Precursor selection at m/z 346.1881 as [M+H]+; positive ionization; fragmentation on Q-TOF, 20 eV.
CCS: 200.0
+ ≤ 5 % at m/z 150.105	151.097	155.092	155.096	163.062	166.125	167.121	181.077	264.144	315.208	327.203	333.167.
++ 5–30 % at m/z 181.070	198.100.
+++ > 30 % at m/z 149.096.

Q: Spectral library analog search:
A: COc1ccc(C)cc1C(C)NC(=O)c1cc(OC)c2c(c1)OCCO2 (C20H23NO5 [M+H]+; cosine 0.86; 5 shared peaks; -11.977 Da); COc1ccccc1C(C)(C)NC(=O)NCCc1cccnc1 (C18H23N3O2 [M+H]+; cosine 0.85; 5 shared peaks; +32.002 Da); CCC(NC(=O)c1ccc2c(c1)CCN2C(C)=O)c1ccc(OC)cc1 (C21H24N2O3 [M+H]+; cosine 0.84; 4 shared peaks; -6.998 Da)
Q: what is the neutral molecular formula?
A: C17H23N5O3
Q: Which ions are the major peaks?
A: 198.100 C7H12N5O2+, 163.062 C7H7N4O+, 151.097 C7H11N4+, 149.096 C10H13O+
Q: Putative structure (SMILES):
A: c1c(NC(=O)N2CCCCC2c2ccc(C)o2)cnn1CC(=O)NC
